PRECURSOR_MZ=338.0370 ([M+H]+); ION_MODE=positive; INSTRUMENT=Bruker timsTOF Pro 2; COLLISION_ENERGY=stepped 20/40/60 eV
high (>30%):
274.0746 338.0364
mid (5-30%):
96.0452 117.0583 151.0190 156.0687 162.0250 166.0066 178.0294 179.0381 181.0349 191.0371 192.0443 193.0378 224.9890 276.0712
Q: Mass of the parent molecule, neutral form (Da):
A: 337.0288
Q: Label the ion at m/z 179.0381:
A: C9H8ClN2+
Q: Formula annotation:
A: C14H12ClN3O3S
Q: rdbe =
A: 10
Q: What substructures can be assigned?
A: benzene ring, imidazole, aryl chloride
Q: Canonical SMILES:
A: Cc1cc(CS(=O)(=O)c2nccn2-c2cccc(Cl)c2)no1
Q: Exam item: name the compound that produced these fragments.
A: 3-({[1-(3-chlorophenyl)-1H-imidazol-2-yl]sulfonyl}methyl)-5-methyl-1,2-oxazole
